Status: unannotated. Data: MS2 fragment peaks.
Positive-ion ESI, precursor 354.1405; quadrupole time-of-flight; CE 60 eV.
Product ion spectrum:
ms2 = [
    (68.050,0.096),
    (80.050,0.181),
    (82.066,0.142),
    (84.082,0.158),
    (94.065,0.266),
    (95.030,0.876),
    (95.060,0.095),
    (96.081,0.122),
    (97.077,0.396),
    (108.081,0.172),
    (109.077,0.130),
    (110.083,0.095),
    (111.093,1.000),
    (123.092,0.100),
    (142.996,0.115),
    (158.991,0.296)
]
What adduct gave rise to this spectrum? [M+H]+. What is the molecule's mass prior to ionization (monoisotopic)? 353.1322. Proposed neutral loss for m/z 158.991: C9H17N5. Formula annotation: C15H20FN5O2S. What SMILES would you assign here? Cn1cc(CN2CCC(NS(=O)(=O)c3ccc(F)cc3)CC2)nn1.
